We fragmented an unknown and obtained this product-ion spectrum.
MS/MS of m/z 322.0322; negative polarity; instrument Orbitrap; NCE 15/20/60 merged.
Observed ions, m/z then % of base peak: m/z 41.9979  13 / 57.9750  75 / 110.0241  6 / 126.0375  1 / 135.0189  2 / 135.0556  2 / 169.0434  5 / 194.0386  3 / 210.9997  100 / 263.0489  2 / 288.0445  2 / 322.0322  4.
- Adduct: [M-H]-
- What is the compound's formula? C13H13N3O3S2
- Best-matching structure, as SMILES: Cc1sc(NC(=S)NC(=O)c2ccco2)c(C(N)=O)c1C
